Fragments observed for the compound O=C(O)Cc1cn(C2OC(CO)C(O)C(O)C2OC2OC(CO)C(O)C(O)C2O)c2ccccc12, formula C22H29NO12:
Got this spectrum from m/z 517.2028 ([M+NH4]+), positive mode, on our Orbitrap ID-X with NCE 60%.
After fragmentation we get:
- major: 130.065 [C9H8N+]
- moderate: 176.071 [C10H10NO2+]	172.076 [C11H10NO+]	144.081 [C10H10N+]	85.028 [C4H5O2+]
- minor: 188.071 [C11H10NO2+]	97.028 [C5H5O2+]	69.033 [C4H5O+]
